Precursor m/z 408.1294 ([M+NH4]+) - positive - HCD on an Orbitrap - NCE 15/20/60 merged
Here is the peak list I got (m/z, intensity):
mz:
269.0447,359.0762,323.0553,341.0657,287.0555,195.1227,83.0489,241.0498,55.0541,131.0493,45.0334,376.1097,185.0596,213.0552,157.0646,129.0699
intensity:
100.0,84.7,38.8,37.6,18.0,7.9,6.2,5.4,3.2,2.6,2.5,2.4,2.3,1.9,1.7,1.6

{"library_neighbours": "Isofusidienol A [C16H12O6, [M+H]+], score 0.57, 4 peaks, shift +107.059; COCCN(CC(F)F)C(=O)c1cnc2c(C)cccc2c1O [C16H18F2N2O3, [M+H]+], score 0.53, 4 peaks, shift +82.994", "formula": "C19H18O9", "fragments": "359.0762 C18H15O8+; 341.0657 C18H13O7+; 323.0553 C18H11O6+; 287.0555 C15H11O6+; 269.0447 C15H9O5+", "smiles": "c12c(C)c(C(=O)O)c(O)c(COC)c1OC(=O)c1c(C)cc(O)c(CO)c1O2"}
